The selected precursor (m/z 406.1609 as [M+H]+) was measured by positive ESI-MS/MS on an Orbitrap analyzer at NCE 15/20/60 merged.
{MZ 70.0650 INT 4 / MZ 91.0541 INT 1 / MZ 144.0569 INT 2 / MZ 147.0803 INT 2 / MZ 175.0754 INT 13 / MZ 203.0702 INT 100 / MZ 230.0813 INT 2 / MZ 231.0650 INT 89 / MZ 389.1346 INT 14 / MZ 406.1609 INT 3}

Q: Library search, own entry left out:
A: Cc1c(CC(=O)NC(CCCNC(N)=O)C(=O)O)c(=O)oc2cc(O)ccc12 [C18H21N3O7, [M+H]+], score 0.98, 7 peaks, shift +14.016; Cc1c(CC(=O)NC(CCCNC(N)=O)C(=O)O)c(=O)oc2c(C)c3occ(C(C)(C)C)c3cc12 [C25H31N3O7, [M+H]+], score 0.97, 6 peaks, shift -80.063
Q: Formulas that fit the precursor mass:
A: C19H23N3O7 (+0.1 ppm), C20H22ClF2N5 (+1.1 ppm), C12H23N9O5S (-1.6 ppm), C17H23ClF3N5O (-1.7 ppm); 65 CHNOPSFCl formulas within 5 ppm
Q: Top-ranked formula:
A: C19H23N3O7
Q: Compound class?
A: Carboxylic acids and derivatives / Amino acids, peptides, and analogues
Q: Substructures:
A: carboxylic acid; amide; phenol; urea; benzene ring
Q: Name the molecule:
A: EiM07-28518
Q: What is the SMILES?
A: c1(C)cc(O)c2c(C)c(CC(=O)NC(CCCNC(N)=O)C(=O)O)c(=O)oc2c1
